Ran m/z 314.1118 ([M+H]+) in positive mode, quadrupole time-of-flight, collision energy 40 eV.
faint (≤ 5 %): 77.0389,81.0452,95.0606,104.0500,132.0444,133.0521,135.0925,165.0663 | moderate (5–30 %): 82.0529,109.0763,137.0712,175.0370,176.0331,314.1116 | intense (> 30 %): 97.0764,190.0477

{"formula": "C14H14F3N3O2", "fragments": "190.0477 C8H7F3NO+; 176.0331 C7H5F3NO+; 137.0712 C7H9N2O+; 109.0763 C6H9N2+; 104.0500 C7H6N+; 97.0764 C5H9N2+; 82.0529 C4H6N2+; 81.0452 C4H5N2+", "diagnostic_ions": "77.0389 = phenyl", "smiles": "CCc1nccn1CC(=O)Nc1ccc(OC(F)(F)F)cc1", "name": "2-(2-ethyl-1H-imidazol-1-yl)-N-[4-(trifluoromethoxy)phenyl]acetamide"}
